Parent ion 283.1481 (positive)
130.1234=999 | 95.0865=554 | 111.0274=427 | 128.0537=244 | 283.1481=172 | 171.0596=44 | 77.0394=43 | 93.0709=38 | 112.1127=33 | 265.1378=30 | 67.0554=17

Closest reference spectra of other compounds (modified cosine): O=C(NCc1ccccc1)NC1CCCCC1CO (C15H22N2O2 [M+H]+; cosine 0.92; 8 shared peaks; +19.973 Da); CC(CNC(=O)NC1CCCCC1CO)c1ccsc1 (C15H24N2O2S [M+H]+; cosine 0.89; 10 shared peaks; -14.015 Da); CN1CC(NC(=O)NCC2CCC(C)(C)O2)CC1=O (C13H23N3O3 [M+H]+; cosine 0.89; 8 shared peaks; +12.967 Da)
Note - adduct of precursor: [M+H]+
Which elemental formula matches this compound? C14H22N2O2S
Fragment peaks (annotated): 130.1234 C7H16NO+, 111.0274 C6H7S+, 95.0865 C7H11+
Deduced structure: O=C(NCCc1cccs1)NC1CCCCC1CO
Identified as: 1-[2-(hydroxymethyl)cyclohexyl]-3-[2-(thiophen-2-yl)ethyl]urea
MS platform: Bruker timsTOF Pro 2
Which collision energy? 20/40/60 eV combined
Collision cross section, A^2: 162.1
